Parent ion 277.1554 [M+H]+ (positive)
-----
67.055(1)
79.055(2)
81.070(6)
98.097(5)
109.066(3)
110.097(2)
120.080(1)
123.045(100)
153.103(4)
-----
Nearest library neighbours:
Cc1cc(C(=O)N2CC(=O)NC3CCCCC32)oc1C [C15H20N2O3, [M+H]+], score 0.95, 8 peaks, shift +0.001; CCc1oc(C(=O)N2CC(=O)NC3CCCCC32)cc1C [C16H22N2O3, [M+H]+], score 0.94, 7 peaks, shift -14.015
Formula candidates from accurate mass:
C8H20N8OS (+0.2 ppm), C15H20N2O3 (+2.6 ppm), C14H25ClO3 (-4.0 ppm), C13H17FN6 (-6.3 ppm), C12H24N2O3S (-9.6 ppm); 14 CHNOPSFCl formulas within 10 ppm
Suggest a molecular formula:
C15H20N2O3
Precursor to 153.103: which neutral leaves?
C7H8O2
Candidate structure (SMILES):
Cc1cc(C)c(C(=O)N2CC(=O)NC3CCCCC32)o1
MS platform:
Bruker timsTOF Pro 2
CE:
40 eV
Collision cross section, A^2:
165.1
